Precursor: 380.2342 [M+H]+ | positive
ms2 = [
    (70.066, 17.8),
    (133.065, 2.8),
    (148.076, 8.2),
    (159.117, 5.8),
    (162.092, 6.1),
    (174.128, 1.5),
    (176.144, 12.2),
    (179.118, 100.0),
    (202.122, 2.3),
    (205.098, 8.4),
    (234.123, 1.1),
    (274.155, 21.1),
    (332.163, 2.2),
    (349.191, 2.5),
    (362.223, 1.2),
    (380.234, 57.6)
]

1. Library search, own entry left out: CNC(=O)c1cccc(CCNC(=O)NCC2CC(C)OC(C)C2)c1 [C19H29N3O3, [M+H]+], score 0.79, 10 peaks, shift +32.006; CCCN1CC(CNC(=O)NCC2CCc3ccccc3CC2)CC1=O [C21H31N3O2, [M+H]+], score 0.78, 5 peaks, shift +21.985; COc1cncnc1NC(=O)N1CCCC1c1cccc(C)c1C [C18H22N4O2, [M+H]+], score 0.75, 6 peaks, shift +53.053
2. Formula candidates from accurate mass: C23H29N3O2 (+2.5 ppm), C17H31F2N3O4 (-3.5 ppm), C11H26F5N9 (+10.0 ppm); 35 CHNOPSFCl formulas within 10 ppm
3. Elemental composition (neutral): C23H29N3O2
4. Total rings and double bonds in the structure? 11
5. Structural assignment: c1(C)cccc(C)c1C1CCCN1C(=O)NCCc1cccc(C(=O)NC)c1
6. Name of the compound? 2-(2,6-dimethylphenyl)-N-{2-[3-(methylcarbamoyl)phenyl]ethyl}pyrrolidine-1-carboxamide
7. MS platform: Bruker timsTOF Pro 2
8. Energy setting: 20 eV
9. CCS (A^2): 184.1
